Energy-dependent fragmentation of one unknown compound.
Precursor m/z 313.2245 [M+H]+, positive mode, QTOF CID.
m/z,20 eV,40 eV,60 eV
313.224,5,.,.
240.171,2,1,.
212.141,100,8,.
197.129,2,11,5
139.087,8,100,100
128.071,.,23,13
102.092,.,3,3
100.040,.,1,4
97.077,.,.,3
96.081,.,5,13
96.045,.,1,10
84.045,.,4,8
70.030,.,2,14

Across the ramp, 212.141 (C10H18N3O2+) is the base peak at the low end and 139.087 (C7H11N2O+) at the high end.
FRAGMENTS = 212.141 C10H18N3O2+, 197.129 C10H17N2O2+, 139.087 C7H11N2O+, 128.071 C6H10NO2+, 96.081 C6H10N+, 70.030 C3H4NO+
FORMULA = C15H28N4O3
SMILES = CN(C)C(=O)CN1CCC(NC(=O)N2CCCOCC2)CC1
